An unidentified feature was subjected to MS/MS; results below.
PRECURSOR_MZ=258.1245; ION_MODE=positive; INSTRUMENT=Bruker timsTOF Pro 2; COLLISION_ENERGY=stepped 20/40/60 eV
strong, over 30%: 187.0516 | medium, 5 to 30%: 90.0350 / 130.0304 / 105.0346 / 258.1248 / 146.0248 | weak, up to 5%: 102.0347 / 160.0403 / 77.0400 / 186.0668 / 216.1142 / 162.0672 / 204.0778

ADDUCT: [M+H]+
NEUTRAL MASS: 257.1164
PRECURSOR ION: C14H16N3O2+
FORMULA: C14H15N3O2
SMILES: Cc1nnc(-c2ccccc2C(=O)NCC2CC2)o1
